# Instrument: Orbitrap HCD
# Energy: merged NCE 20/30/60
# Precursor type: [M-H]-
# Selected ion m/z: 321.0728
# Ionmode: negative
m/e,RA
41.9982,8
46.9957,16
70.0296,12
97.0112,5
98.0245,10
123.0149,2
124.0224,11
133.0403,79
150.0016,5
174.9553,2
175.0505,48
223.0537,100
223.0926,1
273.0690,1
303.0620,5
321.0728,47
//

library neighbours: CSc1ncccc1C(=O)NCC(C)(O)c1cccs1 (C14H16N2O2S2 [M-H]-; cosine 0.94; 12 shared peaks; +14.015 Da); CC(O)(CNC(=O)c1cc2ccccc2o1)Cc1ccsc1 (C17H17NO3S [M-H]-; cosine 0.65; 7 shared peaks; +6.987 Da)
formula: C15H18N2O2S2
smiles: CSc1ncccc1C(=O)NCC(C)(O)Cc1ccsc1
